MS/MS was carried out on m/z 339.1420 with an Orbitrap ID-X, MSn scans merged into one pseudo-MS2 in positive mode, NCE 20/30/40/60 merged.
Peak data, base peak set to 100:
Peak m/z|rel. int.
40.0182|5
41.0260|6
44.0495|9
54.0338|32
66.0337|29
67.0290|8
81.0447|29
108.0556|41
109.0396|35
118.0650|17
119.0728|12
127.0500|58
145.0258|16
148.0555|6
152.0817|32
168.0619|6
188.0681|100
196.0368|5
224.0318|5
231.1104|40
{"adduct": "[M+H]+", "formula": "C16H17F3N4O", "precursor_ion": "C16H18F3N4O+", "smiles": "Cc1ncc(C(=O)N2CCN(c3cccc(C(F)(F)F)c3)CC2)[nH]1"}
